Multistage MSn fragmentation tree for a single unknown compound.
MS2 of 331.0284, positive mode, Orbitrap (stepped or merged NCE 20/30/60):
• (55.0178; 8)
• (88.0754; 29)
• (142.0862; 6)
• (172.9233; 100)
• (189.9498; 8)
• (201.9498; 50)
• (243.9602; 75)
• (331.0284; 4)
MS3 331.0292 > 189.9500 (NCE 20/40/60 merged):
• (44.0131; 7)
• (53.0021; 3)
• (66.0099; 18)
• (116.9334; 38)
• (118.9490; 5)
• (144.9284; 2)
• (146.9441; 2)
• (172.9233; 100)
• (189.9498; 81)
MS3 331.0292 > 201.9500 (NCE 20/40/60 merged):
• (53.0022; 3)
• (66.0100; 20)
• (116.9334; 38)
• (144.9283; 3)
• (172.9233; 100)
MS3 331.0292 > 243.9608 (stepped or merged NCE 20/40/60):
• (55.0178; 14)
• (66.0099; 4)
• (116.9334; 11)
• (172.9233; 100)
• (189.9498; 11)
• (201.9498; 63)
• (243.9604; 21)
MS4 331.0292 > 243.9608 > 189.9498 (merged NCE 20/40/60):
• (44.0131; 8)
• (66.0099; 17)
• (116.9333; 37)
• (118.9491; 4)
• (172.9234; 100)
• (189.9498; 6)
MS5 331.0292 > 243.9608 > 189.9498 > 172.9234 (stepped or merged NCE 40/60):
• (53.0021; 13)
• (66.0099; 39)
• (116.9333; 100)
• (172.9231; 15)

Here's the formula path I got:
C12H16BrN2O4+ -(C7H11NO2)-> C5H5BrNO2+
C12H16BrN2O4+ -(C6H11NO2)-> C6H5BrNO2+
C12H16BrN2O4+ -(C4H9NO)-> C8H7BrNO3+ -(C3H2O)-> C5H5BrNO2+ -(H3N)-> C5H2BrO2+
Name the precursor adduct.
[M+H]+
Chemical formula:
C12H15BrN2O4
Candidate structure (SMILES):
O=C(NCCC(=O)N1CCOCC1)c1ccc(Br)o1
Name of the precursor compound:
5-bromo-N-[3-(morpholin-4-yl)-3-oxopropyl]furan-2-carboxamide
